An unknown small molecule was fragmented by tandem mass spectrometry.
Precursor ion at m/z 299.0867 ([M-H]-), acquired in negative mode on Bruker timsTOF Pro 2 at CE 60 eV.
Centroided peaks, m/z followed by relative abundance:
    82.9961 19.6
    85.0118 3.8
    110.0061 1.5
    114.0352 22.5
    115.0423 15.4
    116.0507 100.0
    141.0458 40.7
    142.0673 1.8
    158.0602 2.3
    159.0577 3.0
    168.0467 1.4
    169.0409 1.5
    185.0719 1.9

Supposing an [M-H]- ion, M works out to 299.0867 + 1.0073 = 300.0940 Da.
48 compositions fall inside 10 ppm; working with C16H16N2O2S (+2.4 ppm; RDBE 10).
Which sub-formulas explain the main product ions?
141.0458 C9H5N2-, loss of C7H10O2S
116.0507 C8H6N-, loss of C8H9NO2S
115.0423 C8H5N-, loss of C8H10NO2S
114.0352 C8H4N-, loss of C8H11NO2S
82.9961 C4H3S-, loss of C12H12N2O2
Structure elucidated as O=C(NC(CCO)c1cccs1)c1cccc2cc[nH]c12; its formula is C16H16N2O2S.
